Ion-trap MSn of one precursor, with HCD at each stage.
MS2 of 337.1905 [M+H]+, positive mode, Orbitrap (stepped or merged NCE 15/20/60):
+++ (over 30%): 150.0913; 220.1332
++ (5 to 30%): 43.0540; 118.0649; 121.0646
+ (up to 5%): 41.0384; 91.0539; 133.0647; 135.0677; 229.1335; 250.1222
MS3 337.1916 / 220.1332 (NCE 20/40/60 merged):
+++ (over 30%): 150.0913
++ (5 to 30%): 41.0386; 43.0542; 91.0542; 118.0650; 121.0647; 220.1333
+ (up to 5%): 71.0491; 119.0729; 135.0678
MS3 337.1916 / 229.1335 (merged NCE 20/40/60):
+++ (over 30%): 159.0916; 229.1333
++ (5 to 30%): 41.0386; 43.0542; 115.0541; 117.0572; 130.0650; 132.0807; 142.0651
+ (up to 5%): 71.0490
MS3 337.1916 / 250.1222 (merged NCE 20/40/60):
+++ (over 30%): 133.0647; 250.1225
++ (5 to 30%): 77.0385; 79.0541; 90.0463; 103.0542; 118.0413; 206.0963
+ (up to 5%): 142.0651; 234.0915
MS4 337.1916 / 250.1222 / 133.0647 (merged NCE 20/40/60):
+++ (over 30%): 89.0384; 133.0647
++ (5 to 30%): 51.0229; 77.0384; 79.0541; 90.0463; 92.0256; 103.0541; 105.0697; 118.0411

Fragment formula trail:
C21H25N2O2+, minus C8H7N gives C13H18NO2+
C21H25N2O2+, minus C7H8O gives C14H17N2O+
C21H25N2O2+, minus C4H9NO gives C17H16NO+, minus C8H7N gives C9H9O+
Formula: C21H24N2O2. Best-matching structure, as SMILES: COc1ccc(C(CNC(=O)C(C)C)c2c[nH]c3ccccc23)cc1. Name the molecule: N-[2-(1H-indol-3-yl)-2-(4-methoxyphenyl)ethyl]-2-methylpropanamide.
